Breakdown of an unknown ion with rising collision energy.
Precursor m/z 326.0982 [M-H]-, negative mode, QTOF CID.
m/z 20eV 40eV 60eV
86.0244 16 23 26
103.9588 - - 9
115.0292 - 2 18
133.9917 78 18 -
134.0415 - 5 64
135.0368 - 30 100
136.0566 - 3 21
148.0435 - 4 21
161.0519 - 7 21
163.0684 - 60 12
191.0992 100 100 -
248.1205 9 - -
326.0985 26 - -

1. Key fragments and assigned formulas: 191.0992 C11H12FN2-; 163.0684 C9H8FN2-; 161.0519 C9H6FN2-; 136.0566 C8H7FN-; 134.0415 C8H5FN-; 133.9917 C3H4NO3S-
2. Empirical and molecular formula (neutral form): C14H18FN3O3S
3. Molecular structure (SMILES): CNS(=O)(=O)CC(=O)N1CCN(C2CC2)c2ccc(F)cc21
